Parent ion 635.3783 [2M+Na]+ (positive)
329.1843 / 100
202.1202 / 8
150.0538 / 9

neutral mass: 306.1943
formula: C17H26N2O3
fragments: 329.1843 C17H26N2NaO3+; 202.1202 C11H17NNaO+; 150.0538 C8H8NO2+
smiles: O=C(NCC1CCCO1)N(Cc1ccoc1)C1CCCCC1
instrument: Bruker timsTOF Pro 2
collision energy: 60 eV
ccs: 249.3
